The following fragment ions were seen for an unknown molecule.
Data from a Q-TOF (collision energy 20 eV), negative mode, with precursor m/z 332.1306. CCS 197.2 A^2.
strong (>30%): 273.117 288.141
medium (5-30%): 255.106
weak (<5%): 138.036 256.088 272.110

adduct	[M-H]-
neutral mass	333.1376
formula	C18H20FNO4
smiles	COc1ccc(C(NC(=O)C2CC3C=CC2CC3)C(=O)O)cc1F
